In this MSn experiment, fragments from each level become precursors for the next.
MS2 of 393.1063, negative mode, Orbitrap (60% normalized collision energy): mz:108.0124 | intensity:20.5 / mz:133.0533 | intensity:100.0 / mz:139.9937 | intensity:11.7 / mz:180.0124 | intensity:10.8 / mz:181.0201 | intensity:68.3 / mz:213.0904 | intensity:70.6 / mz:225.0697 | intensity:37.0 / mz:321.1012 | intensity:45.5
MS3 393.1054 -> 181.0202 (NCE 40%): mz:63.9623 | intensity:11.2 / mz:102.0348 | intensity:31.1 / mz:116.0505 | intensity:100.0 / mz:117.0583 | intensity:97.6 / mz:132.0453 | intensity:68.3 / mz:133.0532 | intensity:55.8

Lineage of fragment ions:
C17H21N4O3S2- -(C9H14N3OS)-> C8H7NO2S-
1. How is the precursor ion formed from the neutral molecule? [M-H]-
2. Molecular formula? C17H22N4O3S2
3. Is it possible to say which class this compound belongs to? Phenylpyrrolidines
4. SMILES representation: C1CCN(c2ccc(S(=O)(=O)N(C)C)cc2C(=O)Nc2ncc(C)s2)C1
